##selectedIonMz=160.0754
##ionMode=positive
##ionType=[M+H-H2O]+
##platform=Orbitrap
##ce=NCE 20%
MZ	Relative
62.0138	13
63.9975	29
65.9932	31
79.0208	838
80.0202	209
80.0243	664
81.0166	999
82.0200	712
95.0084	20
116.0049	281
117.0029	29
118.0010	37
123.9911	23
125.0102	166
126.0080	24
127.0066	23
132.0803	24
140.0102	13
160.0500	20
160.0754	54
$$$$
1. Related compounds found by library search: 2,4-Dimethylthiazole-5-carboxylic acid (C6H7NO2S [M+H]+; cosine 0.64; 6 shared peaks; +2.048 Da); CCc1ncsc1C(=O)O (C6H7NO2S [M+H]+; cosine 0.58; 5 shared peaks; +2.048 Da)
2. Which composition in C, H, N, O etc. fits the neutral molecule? C10H11NO2
